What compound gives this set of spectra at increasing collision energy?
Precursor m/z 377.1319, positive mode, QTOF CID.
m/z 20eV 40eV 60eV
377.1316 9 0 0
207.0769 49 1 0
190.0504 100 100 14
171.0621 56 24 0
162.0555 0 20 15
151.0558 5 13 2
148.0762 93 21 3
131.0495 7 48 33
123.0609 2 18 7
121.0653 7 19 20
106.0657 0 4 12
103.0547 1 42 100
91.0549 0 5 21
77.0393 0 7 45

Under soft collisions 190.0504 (C10H8NO3+) leads; under hard collisions 103.0547 (C8H7+) leads.
1. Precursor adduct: [M+H]+
2. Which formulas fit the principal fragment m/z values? 207.0769 C10H11N2O3+; 190.0504 C10H8NO3+; 171.0621 C9H9F2O+; 162.0555 C9H8NO2+; 151.0558 C9H8FO+; 148.0762 C9H10NO+; 131.0495 C9H7O+; 123.0609 C8H8F+
3. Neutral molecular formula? C19H18F2N2O4
4. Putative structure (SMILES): CC(NC(=O)c1cccc(N2CCOC2=O)c1)c1ccccc1OC(F)F
